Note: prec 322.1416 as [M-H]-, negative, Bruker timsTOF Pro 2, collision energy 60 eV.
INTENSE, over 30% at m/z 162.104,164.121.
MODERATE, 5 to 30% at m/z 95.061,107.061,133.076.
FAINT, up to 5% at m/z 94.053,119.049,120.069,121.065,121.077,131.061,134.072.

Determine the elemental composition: C15H21N3O5. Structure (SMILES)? Cc1nc(C2CCCN(C(=O)OC3CCOC3)C2)[nH]c1C(=O)O. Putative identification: 4-methyl-2-{1-[(oxolan-3-yloxy)carbonyl]piperidin-3-yl}-1H-imidazole-5-carboxylic acid.
